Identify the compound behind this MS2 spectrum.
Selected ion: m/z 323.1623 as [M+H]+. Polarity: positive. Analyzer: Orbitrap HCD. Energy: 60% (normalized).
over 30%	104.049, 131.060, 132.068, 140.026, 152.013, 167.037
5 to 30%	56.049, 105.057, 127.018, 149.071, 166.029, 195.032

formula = C16H23ClN4O
smiles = CC(C)N1CCN(C(=O)c2cc(NC3CC3)ncc2Cl)CC1
